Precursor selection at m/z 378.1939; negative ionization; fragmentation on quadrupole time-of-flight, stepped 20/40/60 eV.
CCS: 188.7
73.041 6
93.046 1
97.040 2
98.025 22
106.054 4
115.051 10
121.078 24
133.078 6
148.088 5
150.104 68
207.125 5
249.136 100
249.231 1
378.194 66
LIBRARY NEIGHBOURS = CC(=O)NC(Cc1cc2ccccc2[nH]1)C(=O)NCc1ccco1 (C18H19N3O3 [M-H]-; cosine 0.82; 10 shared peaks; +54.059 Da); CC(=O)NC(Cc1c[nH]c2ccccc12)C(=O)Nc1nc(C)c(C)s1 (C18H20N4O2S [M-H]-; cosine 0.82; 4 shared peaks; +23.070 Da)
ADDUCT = [M-H]-
FORMULA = C21H25N5O2
PRECURSOR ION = C21H24N5O2-
FRAGMENTS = 249.136 C12H17N4O2-; 150.104 C8H12N3-; 121.078 C7H9N2-
SMILES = C1CN(C(=O)C(Cc2c[nH]c3ccccc23)NC(C)=O)CCC1c1ccn[nH]1
